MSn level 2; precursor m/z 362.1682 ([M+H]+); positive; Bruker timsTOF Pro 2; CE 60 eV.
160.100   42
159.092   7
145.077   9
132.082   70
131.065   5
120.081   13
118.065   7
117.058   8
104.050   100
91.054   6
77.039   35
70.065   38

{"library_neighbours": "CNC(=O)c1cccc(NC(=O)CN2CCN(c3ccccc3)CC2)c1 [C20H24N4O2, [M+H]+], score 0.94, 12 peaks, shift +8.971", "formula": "C19H21F2N3O2", "fragments": "120.081 C8H10N+, 117.058 C8H7N+, 104.050 C7H6N+, 77.039 C6H5+, 70.065 C4H8N+", "diagnostic_ions": "77.039 = phenyl", "smiles": "O=C(CN1CCN(c2ccccc2)CC1)Nc1ccccc1OC(F)F"}
